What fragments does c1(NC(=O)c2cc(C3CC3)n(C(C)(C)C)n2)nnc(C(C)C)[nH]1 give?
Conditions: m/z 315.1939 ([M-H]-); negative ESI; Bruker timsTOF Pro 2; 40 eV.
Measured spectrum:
mz,intensity,formula
135.0304,10,C5H3N4O-
151.0614,100,C6H7N4O-
259.1322,29,C12H15N6O-
Ion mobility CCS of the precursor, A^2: 194.2
